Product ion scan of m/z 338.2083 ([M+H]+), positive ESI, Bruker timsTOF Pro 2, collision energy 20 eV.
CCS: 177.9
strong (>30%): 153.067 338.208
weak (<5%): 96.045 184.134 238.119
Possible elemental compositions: C14H28FN3O5 (-0.8 ppm), C20H26F3N (-2.1 ppm), C15H32NO5P (-2.3 ppm), C17H27N3O4 (+2.6 ppm), C11H28N7O3P (+5.6 ppm); 25 CHNOPSFCl formulas within 10 ppm. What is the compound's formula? C17H27N3O4. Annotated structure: COC1CCCC1C1COCCN1Cc1cn(C)c(=O)n(C)c1=O. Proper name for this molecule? 5-{[3-(2-methoxycyclopentyl)morpholin-4-yl]methyl}-1,3-dimethyl-1,2,3,4-tetrahydropyrimidine-2,4-dione.
